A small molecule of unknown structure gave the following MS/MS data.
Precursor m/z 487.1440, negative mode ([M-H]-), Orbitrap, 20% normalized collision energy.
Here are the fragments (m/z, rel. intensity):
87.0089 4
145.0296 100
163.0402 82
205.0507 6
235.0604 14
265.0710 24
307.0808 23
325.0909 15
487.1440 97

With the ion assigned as [M-H]-, the free molecule has mass 487.1440 + 1.0073 = 488.1513.
Candidates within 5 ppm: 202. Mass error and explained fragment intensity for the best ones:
C18H28N6O6S2 +0.2 ppm, 100%
C22H29FO9S -0.7 ppm, 100%
C18H20N10O7 -0.8 ppm, 100%
C21H28O13 -3.5 ppm, 100%
Equal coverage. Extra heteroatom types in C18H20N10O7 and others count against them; C21H28O13 stands (-3.5 ppm, RDBE 8).
Consistent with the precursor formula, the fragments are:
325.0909 C15H17O8-, loss of an anhydrohexose (C6H10O5)
307.0808 C15H15O7-, loss of a hexose (C6H12O6)
265.0710 C13H13O6-, loss of C8H14O7
235.0604 C12H11O5-, loss of C9H16O8
205.0507 C11H9O4-, loss of C10H18O9
163.0402 C9H7O3-, loss of C12H20O10; coumarate
145.0296 C9H5O2-, loss of C12H22O11
How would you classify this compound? Cinnamic acids and derivatives / Hydroxycinnamic acids and derivatives
Assigned: alpha-D-Glucopyranoside, beta-L-fructofuranosyl 6-O-[(2E)-3-(4-hydroxyphenyl)-1-oxo-2-propen-1-yl]- / C21H28O13 / O=C(C=Cc1ccc(O)cc1)OCC1OC(OC2(CO)OC(CO)C(O)C2O)C(O)C(O)C1O
